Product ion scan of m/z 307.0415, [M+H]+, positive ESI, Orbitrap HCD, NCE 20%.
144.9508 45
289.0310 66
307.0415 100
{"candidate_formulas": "C13H11ClN4OS (0.0 ppm), C12H11N4O2PS (+0.6 ppm), C10H6N6O6 (-2.2 ppm), C10H9ClF2N4O3 (+3.6 ppm); 39 CHNOPSFCl formulas within 5 ppm", "formula": "C13H11ClN4OS", "neutral_losses": "H2O (water) to 289.0310", "smiles": "CCc1nc2c(NC(=O)c3ccc(Cl)s3)cccn2n1", "name": "5-CHLORO-N-{2-ETHYL-[1,2,4]TRIAZOLO[1,5-A]PYRIDIN-8-YL}THIOPHENE-2-CARBOXAMIDE"}
